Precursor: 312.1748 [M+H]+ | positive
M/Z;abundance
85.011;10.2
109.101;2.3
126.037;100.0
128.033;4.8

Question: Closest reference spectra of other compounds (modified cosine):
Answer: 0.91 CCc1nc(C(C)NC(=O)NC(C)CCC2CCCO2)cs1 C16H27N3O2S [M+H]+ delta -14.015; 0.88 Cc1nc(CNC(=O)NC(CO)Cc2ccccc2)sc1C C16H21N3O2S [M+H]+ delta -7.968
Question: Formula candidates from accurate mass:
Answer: C15H22F5N (+0.9 ppm), C15H25N3O2S (+2.5 ppm), C14H30ClNO2S (-3.4 ppm), C12H23F2N3O4 (+6.0 ppm), C15H22FN3O3 (+9.7 ppm); 24 CHNOPSFCl formulas within 10 ppm
Question: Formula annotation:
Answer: C15H25N3O2S
Question: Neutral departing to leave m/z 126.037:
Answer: C9H18N2O2
Question: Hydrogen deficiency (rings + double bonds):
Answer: 5
Question: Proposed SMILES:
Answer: Cc1nc(C(C)NC(=O)NCC2CCOC2C(C)C)cs1
Question: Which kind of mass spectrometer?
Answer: Bruker timsTOF Pro 2
Question: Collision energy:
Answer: 40 eV
Question: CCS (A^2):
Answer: 178.4
